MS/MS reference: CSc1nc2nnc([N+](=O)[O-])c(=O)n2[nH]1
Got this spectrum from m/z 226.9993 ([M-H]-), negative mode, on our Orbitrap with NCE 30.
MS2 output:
data = [(226.9988, 29, "C5H3N6O3S-"), (183.9692, 2), (151.9973, 3), (140.9998, 5), (134.0105, 8, "C4N5O-"), (66.0092, 100), (57.9752, 4), (41.9981, 4, "CNO-")]
